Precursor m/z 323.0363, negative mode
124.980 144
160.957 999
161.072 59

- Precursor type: [M-H]-
- Elemental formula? C15H14Cl2N2O2
- Groups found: amide; benzene ring; pyrrolidine; aryl chloride
- Structure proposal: O=C(c1cc[nH]c1)N1CCC(Oc2ccc(Cl)c(Cl)c2)C1
- MS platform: Bruker timsTOF Pro 2
- CE: 40 eV
- Collision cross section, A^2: 179.7
